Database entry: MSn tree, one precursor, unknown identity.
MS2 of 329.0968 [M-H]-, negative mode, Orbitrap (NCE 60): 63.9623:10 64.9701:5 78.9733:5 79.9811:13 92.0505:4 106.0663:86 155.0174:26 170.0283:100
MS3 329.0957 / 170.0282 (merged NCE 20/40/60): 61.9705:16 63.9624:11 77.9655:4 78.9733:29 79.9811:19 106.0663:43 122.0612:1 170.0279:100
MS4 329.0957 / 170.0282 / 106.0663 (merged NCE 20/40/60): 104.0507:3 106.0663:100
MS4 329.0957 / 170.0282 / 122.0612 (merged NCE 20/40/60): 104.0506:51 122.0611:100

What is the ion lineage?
C17H17N2O3S-, minus C10H9NO gives C7H8NO2S-, minus O2S gives C7H8N-
C17H17N2O3S-, minus C10H9NO gives C7H8NO2S-, minus OS gives C7H8NO-
Anyone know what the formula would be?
C17H18N2O3S
Suggested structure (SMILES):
c1ccccc1N1CC(NS(=O)(=O)c2ccc(C)cc2)CC1=O
